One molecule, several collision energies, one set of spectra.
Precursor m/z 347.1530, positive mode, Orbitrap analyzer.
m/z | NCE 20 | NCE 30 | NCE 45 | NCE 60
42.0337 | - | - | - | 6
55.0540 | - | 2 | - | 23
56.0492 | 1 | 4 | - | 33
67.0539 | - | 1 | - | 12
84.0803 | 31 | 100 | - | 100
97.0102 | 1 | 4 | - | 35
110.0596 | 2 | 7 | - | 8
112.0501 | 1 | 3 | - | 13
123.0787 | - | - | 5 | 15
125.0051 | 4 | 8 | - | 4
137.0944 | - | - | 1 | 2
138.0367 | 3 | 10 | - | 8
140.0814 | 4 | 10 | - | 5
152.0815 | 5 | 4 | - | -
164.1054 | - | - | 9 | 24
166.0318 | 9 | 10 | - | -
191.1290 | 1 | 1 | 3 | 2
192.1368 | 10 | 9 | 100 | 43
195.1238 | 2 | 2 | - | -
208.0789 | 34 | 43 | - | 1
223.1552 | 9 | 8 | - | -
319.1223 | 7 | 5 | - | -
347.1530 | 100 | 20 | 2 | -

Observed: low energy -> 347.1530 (C17H23N4O2S+) base peak; high energy -> 84.0803 (C5H10N+) base peak.
ADDUCT	[M+H]+
FRAGMENTS	208.0789 C11H14NOS+; 192.1368 C10H16N4+; 164.1054 C8H12N4+; 123.0787 C6H9N3+; 112.0501 C4H6N3O+; 97.0102 C5H5S+; 84.0803 C5H10N+; 67.0539 C5H7+
FORMULA	C17H22N4O2S
SMILES	CCOc1nccnc1NC1CCN(C(=O)Cc2cccs2)CC1
NAME	1-{4-[(3-ETHOXYPYRAZIN-2-YL)AMINO]PIPERIDIN-1-YL}-2-(THIOPHEN-2-YL)ETHAN-1-ONE
